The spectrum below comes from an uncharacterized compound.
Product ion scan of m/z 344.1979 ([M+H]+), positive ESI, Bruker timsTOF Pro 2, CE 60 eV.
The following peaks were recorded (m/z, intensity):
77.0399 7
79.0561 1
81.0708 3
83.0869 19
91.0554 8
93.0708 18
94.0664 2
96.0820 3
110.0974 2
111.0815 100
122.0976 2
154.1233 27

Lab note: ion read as [M+H]+, so M = 344.1979 - 1.0073 = 343.1906 Da.
Accurate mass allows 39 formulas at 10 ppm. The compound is C19H25N3O3 (+3.0 ppm, 9 rings plus double bonds).
Fragment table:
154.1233 C9H16NO+, loss of C10H10N2O2
111.0815 C7H11O+, loss of C12H15N3O2
96.0820 C6H10N+, loss of C13H16N2O3
93.0708 C7H9+, loss of C12H17N3O3
91.0554 C7H7+, loss of C12H19N3O3
83.0869 C6H11+, loss of C13H15N3O3
81.0708 C6H9+, loss of C13H17N3O3
77.0399 C6H5+, loss of C13H21N3O3; phenyl
These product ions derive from COc1cc(-c2noc(CN3CCC4(CCCOC4)C3)n2)ccc1C, molecular formula C19H25N3O3.
